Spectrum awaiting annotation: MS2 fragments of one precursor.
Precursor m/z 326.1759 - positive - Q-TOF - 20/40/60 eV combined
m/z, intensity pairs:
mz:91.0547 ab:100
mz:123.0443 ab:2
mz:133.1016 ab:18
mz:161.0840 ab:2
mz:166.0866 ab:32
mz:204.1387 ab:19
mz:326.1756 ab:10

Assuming [M+H]+, what neutral mass results? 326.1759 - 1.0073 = 325.1686 Da.
The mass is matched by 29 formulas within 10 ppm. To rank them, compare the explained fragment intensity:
C17H24FNO4 -1.0 ppm, 100%
C20H23NO3 +2.6 ppm, 100%
C14H24N5O2P +5.7 ppm, 100%
Candidate C20H23NO3 preferred (+2.6 ppm, RDBE 10); candidates such as C17H24FNO4 achieve the same coverage only with more heteroatom kinds.
Explaining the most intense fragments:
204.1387 C13H18NO+, loss of C7H6O2
166.0866 C9H12NO2+, loss of C11H12O
133.1016 C10H13+, loss of C10H11NO3
91.0547 C7H7+, loss of C13H17NO3; benzyl/tropylium
Identity: 1-(7-hydroxy-2,3,4,5-tetrahydro-1,4-benzoxazepin-4-yl)-2-phenylpentan-1-one, C20H23NO3, structure CCCC(C(=O)N1CCOc2ccc(O)cc2C1)c1ccccc1.
